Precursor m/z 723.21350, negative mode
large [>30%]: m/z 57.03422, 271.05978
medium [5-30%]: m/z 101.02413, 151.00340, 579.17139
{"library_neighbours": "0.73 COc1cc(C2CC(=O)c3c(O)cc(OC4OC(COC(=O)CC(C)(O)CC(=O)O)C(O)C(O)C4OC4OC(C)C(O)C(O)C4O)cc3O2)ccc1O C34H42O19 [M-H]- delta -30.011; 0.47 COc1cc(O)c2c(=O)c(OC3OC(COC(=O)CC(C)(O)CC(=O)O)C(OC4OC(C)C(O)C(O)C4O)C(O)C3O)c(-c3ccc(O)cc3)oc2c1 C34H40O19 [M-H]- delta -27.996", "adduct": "[M-H]-", "formula": "C33H40O18", "fragments": "579.17139 C27H31O14-, 271.05978 C15H11O5-, 151.00340 C7H3O4-, 101.02413 C4H5O3-, 57.03422 C3H5O-", "np_class": "Shikimates and Phenylpropanoids / Flavonoids / Flavanones", "groups": "carboxylic acid; ester; ketone; phenol; alcohol; glycoside; benzene ring", "name": "Melitidin", "smiles": "CC1OC(OC2C(Oc3cc(O)c4c(c3)OC(c3ccc(O)cc3)CC4=O)OC(COC(=O)CC(C)(O)CC(=O)O)C(O)C2O)C(O)C(O)C1O", "reported_from": "Citrus reticulata, Citrus deliciosa", "instrument": "Orbitrap ID-X", "collision_energy": "NCE 30%"}
